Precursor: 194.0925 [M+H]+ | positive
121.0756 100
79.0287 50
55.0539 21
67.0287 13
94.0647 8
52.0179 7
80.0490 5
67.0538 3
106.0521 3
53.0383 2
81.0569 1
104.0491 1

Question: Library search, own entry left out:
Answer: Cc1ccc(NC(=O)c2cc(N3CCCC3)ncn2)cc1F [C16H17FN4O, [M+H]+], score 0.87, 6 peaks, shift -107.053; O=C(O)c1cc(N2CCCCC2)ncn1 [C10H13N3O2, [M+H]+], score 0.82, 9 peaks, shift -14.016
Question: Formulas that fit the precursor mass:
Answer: C9H11N3O2 (+0.5 ppm)
Question: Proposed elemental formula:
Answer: C9H11N3O2
Question: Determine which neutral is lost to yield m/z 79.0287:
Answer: C5H9NO2
Question: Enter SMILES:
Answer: O=C(O)c1cc(N2CCCC2)ncn1
Question: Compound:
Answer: 6-(pyrrolidin-1-yl)pyrimidine-4-carboxylic acid
Question: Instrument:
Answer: Orbitrap ID-X
Question: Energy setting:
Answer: NCE 60%
